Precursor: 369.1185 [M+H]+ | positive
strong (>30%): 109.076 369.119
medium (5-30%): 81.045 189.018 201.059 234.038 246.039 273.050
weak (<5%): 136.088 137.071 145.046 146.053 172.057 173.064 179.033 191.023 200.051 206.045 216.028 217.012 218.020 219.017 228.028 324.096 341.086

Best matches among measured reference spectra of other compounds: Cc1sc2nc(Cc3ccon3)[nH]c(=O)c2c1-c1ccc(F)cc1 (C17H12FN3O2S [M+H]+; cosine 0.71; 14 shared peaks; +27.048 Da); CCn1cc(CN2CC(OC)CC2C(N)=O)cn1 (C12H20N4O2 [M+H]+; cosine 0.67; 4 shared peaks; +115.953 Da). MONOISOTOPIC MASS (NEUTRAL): 368.1107. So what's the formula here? C19H17FN4OS. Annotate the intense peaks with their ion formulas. 273.050 C14H10FN2OS+, 109.076 C6H9N2+, 81.045 C4H5N2+. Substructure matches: benzene ring, thiophene, pyrazole, pyrimidine, aryl fluoride. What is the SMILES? c1(C)sc2nc(Cc3ccn(CC)n3)[nH]c(=O)c2c1-c1ccc(F)cc1. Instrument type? Bruker timsTOF Pro 2. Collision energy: 20/40/60 eV combined. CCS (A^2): 185.4.
